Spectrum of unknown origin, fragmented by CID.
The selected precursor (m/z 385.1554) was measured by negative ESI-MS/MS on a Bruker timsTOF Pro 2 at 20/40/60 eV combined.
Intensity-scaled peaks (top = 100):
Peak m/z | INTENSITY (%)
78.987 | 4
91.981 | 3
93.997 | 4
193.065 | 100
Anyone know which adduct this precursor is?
[M-H]-
Calculate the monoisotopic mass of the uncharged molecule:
386.1624
What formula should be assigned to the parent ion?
C16H25N4O5S-
Main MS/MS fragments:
193.065 C6H13N2O3S-; 93.997 CH4NO2S-; 78.987 CH3O2S-
What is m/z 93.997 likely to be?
CH4NO2S-
m/z 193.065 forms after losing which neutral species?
C10H12N2O2
What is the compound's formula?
C16H26N4O5S
Double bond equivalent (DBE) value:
6
Functional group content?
sulfonamide, urea, pyridine, morpholine
SMILES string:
Cc1cnc(OC(C)C)c(NC(=O)N2CCOCC2CNS(C)(=O)=O)c1
